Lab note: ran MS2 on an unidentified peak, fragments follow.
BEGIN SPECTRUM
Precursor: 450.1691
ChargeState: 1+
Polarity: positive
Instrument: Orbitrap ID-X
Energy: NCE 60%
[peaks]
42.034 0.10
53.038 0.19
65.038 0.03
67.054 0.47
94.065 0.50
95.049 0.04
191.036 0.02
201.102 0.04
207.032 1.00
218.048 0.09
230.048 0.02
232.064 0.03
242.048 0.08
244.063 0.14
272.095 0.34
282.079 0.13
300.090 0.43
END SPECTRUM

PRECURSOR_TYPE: [M+H]+. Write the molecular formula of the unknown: C24H24ClN5O2. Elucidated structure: C(C)(=O)Nc1ccc(NC(=O)C2CCCN(c3ccc(-c4ccc(Cl)cc4)nn3)C2)cc1.
